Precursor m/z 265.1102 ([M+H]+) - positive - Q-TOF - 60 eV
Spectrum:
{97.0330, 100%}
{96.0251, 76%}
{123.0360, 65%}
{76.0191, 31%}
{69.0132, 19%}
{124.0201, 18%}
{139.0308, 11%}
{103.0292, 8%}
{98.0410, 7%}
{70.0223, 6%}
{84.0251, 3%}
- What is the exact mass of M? 264.1023
- Elemental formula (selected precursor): C12H14FN4O2+
- Write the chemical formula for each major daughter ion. 98.0410 C5H5FN+, 97.0330 C5H4FN+, 96.0251 C5H3FN+
- Looking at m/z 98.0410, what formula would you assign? C5H5FN+
- Fragment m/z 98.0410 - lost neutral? C7H9N3O2
- Identify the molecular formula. C12H13FN4O2
- Ring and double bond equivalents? 8
- Which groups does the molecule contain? amide, pyridine, aryl fluoride
- Assigned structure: CC(=O)NC(C)(C)c1noc(-c2ccncc2F)n1
